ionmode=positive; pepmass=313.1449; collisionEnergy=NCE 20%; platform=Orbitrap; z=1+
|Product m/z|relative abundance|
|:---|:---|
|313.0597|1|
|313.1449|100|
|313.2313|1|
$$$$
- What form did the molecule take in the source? [M+H]+
- Formula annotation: C20H16N4
